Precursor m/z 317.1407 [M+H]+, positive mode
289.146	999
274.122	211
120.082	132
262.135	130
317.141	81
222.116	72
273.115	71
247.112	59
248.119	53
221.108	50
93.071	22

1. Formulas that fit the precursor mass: C16H17FN4O2 (-0.4 ppm), C19H16N4O (+3.2 ppm), C8H22ClFN8S (-8.4 ppm); 46 CHNOPSFCl formulas within 10 ppm
2. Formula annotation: C19H16N4O
3. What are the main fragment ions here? 289.146 C18H17N4+; 273.115 C17H13N4+; 222.116 C15H14N2+
4. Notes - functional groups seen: benzene ring, imidazole
5. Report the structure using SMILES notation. Cc1ccc(C)c2[nH]c(-c3ccc(Oc4cnccn4)cc3)nc12
6. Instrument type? Bruker timsTOF Pro 2
7. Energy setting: 40 eV
8. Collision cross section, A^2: 182.9
